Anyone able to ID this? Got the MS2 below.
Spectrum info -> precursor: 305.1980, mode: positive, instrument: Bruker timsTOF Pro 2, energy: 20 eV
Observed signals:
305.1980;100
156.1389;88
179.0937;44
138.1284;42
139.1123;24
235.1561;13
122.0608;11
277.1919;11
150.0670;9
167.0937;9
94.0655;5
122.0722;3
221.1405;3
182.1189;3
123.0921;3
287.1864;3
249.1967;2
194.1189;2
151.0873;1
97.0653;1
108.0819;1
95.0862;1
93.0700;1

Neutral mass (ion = [M+H]+): 305.1980 - 1.0073 = 304.1907 Da.
Tolerance 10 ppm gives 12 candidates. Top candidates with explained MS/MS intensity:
C13H25FN4O3 -1.1 ppm, 61%
C16H24N4O2 +2.6 ppm, 92%
C14H29N2O3P -2.8 ppm, 64%
C9H21FN10O +7.7 ppm, 70%
Formula C16H24N4O2 matches the most product ion signal (+2.6 ppm, 7 rings plus double bonds).
Reading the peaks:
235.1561 C12H19N4O+, loss of C4H6O
179.0937 C8H11N4O+, loss of C8H14O
167.0937 C7H11N4O+, loss of C9H14O
156.1389 C9H18NO+, loss of C7H7N3O
150.0670 C7H8N3O+, loss of C9H17NO
139.1123 C9H15O+, loss of C7H10N4O
138.1284 C9H16N+, loss of C7H9N3O2
122.0608 C7H8NO+, loss of C9H17N3O
94.0655 C6H8N+, loss of C10H17N3O2
The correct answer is 4-[3,3-dimethyl-2-(oxolan-2-yl)azetidine-1-carbonyl]-4,5,6,7-tetrahydro-1H-1,2,3-benzotriazole, C16H24N4O2, SMILES CC1(C)CN(C(=O)C2CCCc3[nH]nnc32)C1C1CCCO1.
